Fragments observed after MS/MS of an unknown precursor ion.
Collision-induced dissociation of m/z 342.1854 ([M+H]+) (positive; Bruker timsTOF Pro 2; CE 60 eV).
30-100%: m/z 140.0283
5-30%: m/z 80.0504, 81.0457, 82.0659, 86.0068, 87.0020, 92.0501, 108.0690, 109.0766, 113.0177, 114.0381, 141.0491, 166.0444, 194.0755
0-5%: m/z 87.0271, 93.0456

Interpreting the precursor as [M+H]+ gives M = 342.1854 - 1.0073, i.e. 341.1781 Da.
formula_candidates=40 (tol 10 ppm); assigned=C16H27N3O3S; error=+2.4 ppm; rdbe=5
Here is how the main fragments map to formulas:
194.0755 C9H12N3S+, loss of C7H16O3
166.0444 C7H8N3S+, loss of C9H20O3
140.0283 C5H6N3S+, loss of C11H22O3
113.0177 C4H5N2S+, loss of C12H23NO3
87.0020 C2H3N2S+, loss of C14H25NO3
82.0659 C5H8N+, loss of C11H20N2O3S
80.0504 C5H6N+, loss of C11H22N2O3S
Note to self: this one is COCCc1nsc(N2CCC(OCC3CCCCO3)CC2)n1, C16H27N3O3S.
